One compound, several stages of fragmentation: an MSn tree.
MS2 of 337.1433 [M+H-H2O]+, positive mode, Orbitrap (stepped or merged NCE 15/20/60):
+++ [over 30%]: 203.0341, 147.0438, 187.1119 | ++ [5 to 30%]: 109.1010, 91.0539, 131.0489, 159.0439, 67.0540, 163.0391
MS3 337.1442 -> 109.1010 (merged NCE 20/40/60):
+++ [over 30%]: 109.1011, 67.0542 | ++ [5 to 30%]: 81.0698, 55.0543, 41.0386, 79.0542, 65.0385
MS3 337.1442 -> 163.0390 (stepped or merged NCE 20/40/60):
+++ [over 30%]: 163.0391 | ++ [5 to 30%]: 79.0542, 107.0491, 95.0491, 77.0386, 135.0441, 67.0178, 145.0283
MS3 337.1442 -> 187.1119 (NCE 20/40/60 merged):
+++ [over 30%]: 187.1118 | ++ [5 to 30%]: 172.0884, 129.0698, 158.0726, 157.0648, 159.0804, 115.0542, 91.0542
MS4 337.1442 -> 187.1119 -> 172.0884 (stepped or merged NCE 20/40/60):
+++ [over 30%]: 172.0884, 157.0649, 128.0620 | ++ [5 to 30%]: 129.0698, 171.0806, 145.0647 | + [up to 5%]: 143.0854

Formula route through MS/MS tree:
C21H21O4+ -(C13H8O4)-> C8H13+
Q: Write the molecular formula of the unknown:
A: C21H22O5
Q: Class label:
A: Terpene lactones
Q: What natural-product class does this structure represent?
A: Shikimates and Phenylpropanoids > Coumarins
Q: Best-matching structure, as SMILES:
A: CC(C)=CC(O)CC(C)=CCOc1c2ccoc2cc2oc(=O)ccc12
Q: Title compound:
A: Notopterol
Q: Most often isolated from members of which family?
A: Apiaceae
